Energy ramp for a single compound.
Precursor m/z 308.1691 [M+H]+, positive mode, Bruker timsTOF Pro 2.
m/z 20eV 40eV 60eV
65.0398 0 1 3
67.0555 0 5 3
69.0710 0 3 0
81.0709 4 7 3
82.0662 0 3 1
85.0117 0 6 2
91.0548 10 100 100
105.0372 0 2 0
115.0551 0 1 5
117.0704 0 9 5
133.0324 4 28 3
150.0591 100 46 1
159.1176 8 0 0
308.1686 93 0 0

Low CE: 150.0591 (C5H12NO2S+) most intense. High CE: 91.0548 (C7H7+) most intense.
fragments: 150.0591 C5H12NO2S+, 133.0324 C5H9O2S+, 91.0548 C7H7+
formula: C17H25NO2S
smiles: O=S1(=O)CCCC1CNC1CCC(Cc2ccccc2)C1
